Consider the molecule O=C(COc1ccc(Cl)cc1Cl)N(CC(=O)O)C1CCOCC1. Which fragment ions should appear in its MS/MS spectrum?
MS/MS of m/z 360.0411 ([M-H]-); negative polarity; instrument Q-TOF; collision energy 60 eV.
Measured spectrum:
strong (>30%): 124.979 160.957
medium (5-30%): 89.002
CCS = 183.7
